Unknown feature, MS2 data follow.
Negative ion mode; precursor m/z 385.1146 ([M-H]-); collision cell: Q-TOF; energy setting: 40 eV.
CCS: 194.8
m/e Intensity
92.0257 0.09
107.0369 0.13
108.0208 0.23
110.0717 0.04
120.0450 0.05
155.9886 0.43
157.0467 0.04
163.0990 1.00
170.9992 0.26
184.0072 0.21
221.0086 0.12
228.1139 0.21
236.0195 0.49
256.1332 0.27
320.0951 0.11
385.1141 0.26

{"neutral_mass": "386.1224", "formula": "C16H20F2N4O3S", "groups": "sulfonamide; benzene ring", "name": "4-(2,2-difluoroethoxy)-N-{2-ethyl-5H,6H,7H,8H-[1,2,4]triazolo[1,5-a]pyridin-6-yl}benzene-1-sulfonamide", "smiles": "CCc1nc2n(n1)CC(NS(=O)(=O)c1ccc(OCC(F)F)cc1)CC2"}
